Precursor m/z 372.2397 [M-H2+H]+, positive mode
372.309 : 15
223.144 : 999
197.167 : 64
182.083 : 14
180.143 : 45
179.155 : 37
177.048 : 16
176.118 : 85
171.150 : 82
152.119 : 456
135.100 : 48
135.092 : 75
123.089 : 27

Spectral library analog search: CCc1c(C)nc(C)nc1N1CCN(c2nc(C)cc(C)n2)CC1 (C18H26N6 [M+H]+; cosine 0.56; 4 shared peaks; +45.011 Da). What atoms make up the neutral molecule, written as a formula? C20H31N5O2. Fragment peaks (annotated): 223.144 C12H19N2O2+, 197.167 C11H21N2O+, 179.155 C11H19N2+, 176.118 C10H14N3+, 152.119 C8H14N3+, 135.092 C8H11N2+. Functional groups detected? amide, urea, piperidine, pyrazole. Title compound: 3-[(4-cyclopropyl-1-methyl-1H-pyrazol-5-yl)methyl]-1-[(1S,3R)-3-(piperidine-1-carbonyl)cyclopentyl]urea. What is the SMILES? Cn1ncc(C2CC2)c1CNC(=O)NC1CCC(C(=O)N2CCCCC2)C1. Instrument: Bruker timsTOF Pro 2. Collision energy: 20 eV. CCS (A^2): 196.7.
